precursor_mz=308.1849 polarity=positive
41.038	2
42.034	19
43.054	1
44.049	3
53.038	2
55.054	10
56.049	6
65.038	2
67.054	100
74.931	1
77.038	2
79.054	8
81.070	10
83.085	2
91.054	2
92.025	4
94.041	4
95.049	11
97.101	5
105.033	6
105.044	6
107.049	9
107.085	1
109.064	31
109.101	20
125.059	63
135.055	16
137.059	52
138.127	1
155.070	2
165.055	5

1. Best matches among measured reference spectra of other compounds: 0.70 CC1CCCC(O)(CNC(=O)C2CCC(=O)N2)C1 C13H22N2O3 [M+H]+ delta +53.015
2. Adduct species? [M+H]+
3. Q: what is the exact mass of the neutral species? 307.1784
4. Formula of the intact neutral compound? C17H25NO4
5. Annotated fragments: 137.059 C8H9O2+; 125.059 C7H9O2+; 67.054 C5H7+
6. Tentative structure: C1CCCCC1C(O)CNC(=O)COc1cccc(OC)c1
7. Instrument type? Orbitrap ID-X
8. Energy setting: 60% (normalized)
